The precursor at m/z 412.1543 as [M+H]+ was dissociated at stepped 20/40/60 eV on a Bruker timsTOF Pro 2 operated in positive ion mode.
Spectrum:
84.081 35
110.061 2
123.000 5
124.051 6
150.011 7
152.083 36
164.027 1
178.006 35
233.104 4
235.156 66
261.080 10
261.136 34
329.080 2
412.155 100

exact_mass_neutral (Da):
411.1462
What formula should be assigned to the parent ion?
C21H23ClN5O2+
Top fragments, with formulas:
235.156 C12H19N4O+, 178.006 C9H5ClNO+, 152.083 C7H10N3O+
Characteristic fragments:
84.081 = tetrahydropyridinium (piperidine type)
Composition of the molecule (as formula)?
C21H22ClN5O2
Detected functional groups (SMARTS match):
amide, aniline nitrogen, benzene ring, indole, piperidine, aryl chloride
Resolved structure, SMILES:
O=C(c1cc2ccc(Cl)cc2[nH]1)N1CCCC(n2ncc(N3CCC3)cc2=O)C1
